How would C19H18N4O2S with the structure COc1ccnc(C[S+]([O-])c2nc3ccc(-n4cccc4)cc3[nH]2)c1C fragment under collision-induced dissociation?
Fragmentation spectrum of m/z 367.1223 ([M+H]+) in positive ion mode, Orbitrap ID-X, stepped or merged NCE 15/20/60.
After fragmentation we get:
107.073,12 <C7H9N+>;108.081,14 <C7H10N+>;122.060,28 <C7H8NO+>;136.076,32 <C8H10NO+>;137.083,41 <C8H11NO+>;154.086,11;166.032,21 <C8H8NOS+>;184.043,100 <C8H10NO2S+>
